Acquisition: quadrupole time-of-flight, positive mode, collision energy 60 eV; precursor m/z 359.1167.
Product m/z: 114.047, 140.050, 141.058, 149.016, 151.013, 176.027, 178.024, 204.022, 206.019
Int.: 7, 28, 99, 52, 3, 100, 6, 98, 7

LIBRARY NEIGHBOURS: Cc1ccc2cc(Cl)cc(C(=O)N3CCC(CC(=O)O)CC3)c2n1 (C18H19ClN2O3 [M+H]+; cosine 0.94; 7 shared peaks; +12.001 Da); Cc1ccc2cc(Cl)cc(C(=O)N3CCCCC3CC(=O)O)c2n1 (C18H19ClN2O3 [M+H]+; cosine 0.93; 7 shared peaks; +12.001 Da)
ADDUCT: [M+H]+
FORMULA: C19H19ClN2O3
FRAGMENTS: 204.022 C11H7ClNO+, 176.027 C10H7ClN+, 141.058 C10H7N+, 140.050 C10H6N+
GROUPS: carboxylic acid; amide; benzene ring; pyridine; piperidine; aryl chloride
SMILES: Cc1ccc2cc(Cl)cc(C(=O)N3CC4CCC3C(C(=O)O)C4)c2n1
